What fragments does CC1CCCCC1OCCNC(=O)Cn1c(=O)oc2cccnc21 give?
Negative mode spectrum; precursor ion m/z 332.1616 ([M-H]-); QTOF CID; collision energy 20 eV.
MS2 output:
#1 (149.0361 100) = C7H5N2O2-
#2 (289.1571 21)
#3 (175.0491 8)
#4 (175.0568 6)
CCS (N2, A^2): 177.1
